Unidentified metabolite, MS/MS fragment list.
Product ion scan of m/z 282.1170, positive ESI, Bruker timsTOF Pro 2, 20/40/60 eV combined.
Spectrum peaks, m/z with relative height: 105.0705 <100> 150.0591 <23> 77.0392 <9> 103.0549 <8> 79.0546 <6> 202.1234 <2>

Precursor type [M+H]+; M(neutral) = 282.1170 - 1.0073 = 281.1097 Da.
The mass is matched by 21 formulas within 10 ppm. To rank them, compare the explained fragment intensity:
C9H14F3N5O2 -0.8 ppm, 100%
C12H13F2N5O +3.2 ppm, 100%
C14H19NO3S +4.1 ppm, 100%
Candidates C14H19NO3S and C9H14F3N5O2 share identical fragment coverage; final call C14H19NO3S (+4.1 ppm, RDBE 6).
Breaking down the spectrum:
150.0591 C5H12NO2S+, loss of C9H8O
105.0705 C8H9+, loss of C6H11NO3S
103.0549 C8H7+, loss of C6H13NO3S
79.0546 C6H7+, loss of C8H13NO3S
77.0392 C6H5+, loss of C8H15NO3S; phenyl
In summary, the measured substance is C(C(=O)N(C)C1CCS(=O)(=O)C1)c1ccccc1C, of composition C14H19NO3S.
